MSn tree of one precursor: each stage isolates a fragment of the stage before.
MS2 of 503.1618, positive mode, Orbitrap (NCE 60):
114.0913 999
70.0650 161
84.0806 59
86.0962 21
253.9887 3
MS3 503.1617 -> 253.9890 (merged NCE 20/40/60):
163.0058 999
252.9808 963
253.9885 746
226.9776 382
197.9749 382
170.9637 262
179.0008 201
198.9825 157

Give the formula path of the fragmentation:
C25H29Cl2N4O3+ -(C15H23NO2)-> C10H6Cl2N3O+
State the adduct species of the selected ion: [M+H]+
Write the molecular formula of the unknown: C25H28Cl2N4O3
Output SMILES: CCCC(NC(=O)C(C#N)=Cc1nc(Cl)ccc1Cl)c1ccc(OCCN2CCOCC2)cc1
